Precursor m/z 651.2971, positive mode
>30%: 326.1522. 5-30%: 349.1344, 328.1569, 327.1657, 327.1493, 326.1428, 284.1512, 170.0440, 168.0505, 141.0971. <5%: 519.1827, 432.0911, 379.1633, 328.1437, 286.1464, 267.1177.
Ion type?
[2M+H]+
What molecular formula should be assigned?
C15H23N3O3S
Determine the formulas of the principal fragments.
326.1522 C15H24N3O3S+
Proposed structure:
CC(=O)NCC1CN(C(=O)c2cnc(C(C)(C)C)s2)CCO1
What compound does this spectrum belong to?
N-{[4-(2-tert-butyl-1,3-thiazole-5-carbonyl)morpholin-2-yl]methyl}acetamide
Instrument:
Bruker timsTOF Pro 2
Which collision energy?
20/40/60 eV combined
CCS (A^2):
245.6
